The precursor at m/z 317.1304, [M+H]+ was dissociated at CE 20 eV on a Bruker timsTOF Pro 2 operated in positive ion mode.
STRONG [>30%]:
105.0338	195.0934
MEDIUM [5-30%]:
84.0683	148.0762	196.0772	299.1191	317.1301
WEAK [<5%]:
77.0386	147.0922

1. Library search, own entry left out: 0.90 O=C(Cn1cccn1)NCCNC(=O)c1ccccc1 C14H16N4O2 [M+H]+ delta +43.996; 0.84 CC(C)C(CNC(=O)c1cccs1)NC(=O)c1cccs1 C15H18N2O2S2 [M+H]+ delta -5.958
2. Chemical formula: C17H17FN2O3
3. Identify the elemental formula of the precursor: C17H18FN2O3+
4. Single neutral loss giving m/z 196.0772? C7H7NO
5. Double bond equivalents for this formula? 10
6. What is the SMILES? O=C(COc1ccccc1F)NCCNC(=O)c1ccccc1
